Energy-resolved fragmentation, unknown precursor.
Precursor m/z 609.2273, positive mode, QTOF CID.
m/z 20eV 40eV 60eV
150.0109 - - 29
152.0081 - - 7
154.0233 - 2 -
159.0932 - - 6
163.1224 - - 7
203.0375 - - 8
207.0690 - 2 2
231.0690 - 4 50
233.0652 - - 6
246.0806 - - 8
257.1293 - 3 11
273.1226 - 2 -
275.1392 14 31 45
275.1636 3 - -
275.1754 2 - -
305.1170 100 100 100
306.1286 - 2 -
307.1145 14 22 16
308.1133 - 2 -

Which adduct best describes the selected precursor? [2M+H]+. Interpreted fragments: 305.1170 C15H18ClN4O+; 231.0690 C13H12ClN2+; 150.0109 C8H5ClN+. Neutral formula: C15H17ClN4O. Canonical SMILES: CN1C(=O)NC2CN(Cc3ccc(Cl)cc3C#N)CCC21. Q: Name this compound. 2-{[(3aR,7aS)-1-methyl-2-oxo-octahydro-1H-imidazo[4,5-c]pyridin-5-yl]methyl}-5-chlorobenzonitrile.
